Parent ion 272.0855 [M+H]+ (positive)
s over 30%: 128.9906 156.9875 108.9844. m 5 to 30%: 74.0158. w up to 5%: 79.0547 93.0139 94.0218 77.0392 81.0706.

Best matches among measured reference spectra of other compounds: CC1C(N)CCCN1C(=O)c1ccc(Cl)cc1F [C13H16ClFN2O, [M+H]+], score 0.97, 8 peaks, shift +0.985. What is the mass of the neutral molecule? 271.0775. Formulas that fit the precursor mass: C6H15ClFN7S (0.0 ppm), C9H16F2NO4P (-1.0 ppm), C13H15ClFNO2 (+2.5 ppm), C11H11F6N (-5.0 ppm), C12H18NO2PS (-5.0 ppm); 29 CHNOPSFCl formulas within 10 ppm. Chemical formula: C13H15ClFNO2. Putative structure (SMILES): c1(C(=O)NCCC2CCCO2)ccc(Cl)cc1F. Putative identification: 4-chloro-2-fluoro-N-[2-(oxolan-2-yl)ethyl]benzamide. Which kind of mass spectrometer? Bruker timsTOF Pro 2. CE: 60 eV. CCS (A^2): 156.8.
